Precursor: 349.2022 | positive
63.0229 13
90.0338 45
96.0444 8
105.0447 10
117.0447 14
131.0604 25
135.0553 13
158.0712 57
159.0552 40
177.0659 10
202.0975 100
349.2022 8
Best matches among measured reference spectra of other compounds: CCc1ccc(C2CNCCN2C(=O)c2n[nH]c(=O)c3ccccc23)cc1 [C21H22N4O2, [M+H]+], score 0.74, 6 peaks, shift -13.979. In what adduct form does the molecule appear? [M+H]+. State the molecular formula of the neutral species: C21H24N4O. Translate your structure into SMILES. CCc1ccc(C2CNCCN2C(=O)c2nc(C)n3ccccc23)cc1. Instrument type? Orbitrap ID-X, MSn scans merged into one pseudo-MS2. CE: merged NCE 20/30/40/60.
